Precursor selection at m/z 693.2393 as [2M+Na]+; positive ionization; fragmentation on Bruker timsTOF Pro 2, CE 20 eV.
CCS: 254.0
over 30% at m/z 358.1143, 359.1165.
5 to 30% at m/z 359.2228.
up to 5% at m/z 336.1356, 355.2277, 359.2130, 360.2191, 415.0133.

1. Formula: C17H16F3N3O
2. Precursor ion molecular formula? C34H32F6N6NaO2+
